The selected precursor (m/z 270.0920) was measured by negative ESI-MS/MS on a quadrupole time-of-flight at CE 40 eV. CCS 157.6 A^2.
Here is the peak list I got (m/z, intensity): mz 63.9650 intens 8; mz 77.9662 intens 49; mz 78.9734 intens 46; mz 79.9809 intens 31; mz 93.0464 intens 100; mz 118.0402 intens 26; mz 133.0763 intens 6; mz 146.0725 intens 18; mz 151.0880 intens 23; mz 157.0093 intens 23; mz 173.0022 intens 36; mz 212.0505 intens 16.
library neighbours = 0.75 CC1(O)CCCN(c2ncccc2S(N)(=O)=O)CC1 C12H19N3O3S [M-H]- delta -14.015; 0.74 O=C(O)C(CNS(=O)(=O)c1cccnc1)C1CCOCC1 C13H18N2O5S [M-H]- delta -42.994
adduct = [M-H]-
formula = C11H17N3O3S
smiles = CC1CN(c2ncccc2S(N)(=O)=O)CCCO1
